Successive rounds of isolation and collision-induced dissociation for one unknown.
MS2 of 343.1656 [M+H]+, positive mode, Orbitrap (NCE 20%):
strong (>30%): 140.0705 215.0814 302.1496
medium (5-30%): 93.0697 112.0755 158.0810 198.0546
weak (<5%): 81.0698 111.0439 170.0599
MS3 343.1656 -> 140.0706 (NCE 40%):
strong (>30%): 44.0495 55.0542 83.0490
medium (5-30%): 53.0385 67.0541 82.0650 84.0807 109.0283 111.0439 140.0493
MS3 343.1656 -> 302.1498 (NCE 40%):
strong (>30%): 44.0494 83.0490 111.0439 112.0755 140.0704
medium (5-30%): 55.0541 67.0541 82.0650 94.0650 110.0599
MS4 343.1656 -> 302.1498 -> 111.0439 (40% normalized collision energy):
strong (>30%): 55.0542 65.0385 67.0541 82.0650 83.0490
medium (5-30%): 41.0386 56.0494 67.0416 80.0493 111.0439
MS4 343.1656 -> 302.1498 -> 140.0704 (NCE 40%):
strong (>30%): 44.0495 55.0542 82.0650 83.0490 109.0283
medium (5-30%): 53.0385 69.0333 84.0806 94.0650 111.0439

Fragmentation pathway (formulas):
C19H23N2O4+ -(C12H13NO2)-> C7H10NO2+
C19H23N2O4+ -(CHN2)-> C18H22O4+ -(C12H15O2)-> C6H7O2+
- Suggest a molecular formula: C19H22N2O4
- Structure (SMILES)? O=C(NC1(CCO)CCOCC1)c1noc2c1CCc1ccccc1-2
